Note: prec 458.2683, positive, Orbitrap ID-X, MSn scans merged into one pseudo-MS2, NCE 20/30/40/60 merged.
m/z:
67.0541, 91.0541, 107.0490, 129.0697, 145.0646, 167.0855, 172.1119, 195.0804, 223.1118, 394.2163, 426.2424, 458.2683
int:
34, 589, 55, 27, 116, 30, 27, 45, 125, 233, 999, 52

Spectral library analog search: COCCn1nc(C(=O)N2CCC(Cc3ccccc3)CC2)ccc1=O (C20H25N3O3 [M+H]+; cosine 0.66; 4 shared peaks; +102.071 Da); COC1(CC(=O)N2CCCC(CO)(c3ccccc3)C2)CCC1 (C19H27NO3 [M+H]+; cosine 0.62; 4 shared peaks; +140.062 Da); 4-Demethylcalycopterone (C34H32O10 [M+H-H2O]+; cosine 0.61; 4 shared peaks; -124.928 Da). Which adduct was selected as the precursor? [M+H]+. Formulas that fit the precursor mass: C21H45FNO2PS2 (-0.7 ppm), C30H35NO3 (-1.5 ppm), C16H40N7O4PS (+2.2 ppm), C19H40FN3O6S (-2.5 ppm), C23H40FN3OS2 (+2.9 ppm); 47 CHNOPSFCl formulas within 5 ppm. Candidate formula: C30H35NO3. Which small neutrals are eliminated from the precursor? CH4O (methanol) to 426.2424. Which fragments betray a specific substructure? 91.0541 = benzyl/tropylium. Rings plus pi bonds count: 14. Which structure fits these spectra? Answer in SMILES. COC(OC)C1CCN(c2ccc(C3c4ccc(O)cc4CCC3c3ccccc3)cc2)CC1.
